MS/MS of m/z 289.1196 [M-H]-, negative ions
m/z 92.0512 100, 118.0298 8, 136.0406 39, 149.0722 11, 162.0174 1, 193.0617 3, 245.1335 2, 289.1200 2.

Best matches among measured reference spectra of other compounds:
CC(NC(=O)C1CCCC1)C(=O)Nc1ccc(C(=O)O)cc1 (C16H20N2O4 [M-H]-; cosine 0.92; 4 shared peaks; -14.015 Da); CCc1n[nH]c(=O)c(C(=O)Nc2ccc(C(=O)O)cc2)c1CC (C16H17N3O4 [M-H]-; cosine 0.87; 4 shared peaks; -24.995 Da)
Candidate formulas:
C15H18N2O4 (+0.8 ppm), C11H22F3O3P (+3.5 ppm), C10H19ClN6O2 (+3.7 ppm), C6H17F3N8S (+6.8 ppm), C13H15FN6O (-7.8 ppm); 27 CHNOPSFCl formulas within 10 ppm
Neutral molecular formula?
C15H18N2O4
Suggested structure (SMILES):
O=C(CN1CCCCCC1=O)Nc1ccc(C(=O)O)cc1
Instrument:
Bruker timsTOF Pro 2
Which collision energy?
40 eV
CCS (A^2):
172.7
